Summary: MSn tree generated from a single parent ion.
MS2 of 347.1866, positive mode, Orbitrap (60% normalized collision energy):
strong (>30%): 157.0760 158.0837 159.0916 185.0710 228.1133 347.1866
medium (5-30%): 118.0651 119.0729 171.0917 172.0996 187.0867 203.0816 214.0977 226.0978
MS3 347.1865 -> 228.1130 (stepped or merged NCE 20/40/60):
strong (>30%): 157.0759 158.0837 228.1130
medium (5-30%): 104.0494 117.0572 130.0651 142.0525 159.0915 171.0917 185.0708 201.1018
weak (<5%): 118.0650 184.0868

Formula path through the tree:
C21H23N4O+ -(C8H9N)-> C13H14N3O+
1. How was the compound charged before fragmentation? [M+H]+
2. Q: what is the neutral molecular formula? C21H22N4O
3. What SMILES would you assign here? Cn1cc(-c2ccncc2)cc1C(=O)N1CCN(c2ccccc2)CC1
